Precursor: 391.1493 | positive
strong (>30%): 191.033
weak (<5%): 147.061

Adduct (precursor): [M+H]+
Neutral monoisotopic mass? 390.1413
Proposed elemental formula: C20H23FN2O3S
Which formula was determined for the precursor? C20H24FN2O3S+
Anyone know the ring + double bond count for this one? 10
Give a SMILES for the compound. CC(C)(C(=O)O)C(=O)N1CCN(Cc2ccc(-c3cccc(F)c3)s2)CC1
Instrument: Bruker timsTOF Pro 2
Energy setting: stepped 20/40/60 eV
Collision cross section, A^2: 194.3
